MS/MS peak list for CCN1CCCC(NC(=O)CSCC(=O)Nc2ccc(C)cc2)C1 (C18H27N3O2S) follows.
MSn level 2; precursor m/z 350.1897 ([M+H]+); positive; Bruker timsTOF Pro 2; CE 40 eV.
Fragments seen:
84.0809, 15 = C5H10N+
110.0954, 2 = C7H12N+
112.1123, 100 = C7H14N+
120.0814, 9 = C8H10N+
156.0489, 7 = C7H10NOS+
194.0648, 3 = C10H12NOS+
201.1057, 14 = C9H17N2OS+
350.1935, 3 = C18H28N3O2S+
Collision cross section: 176.3
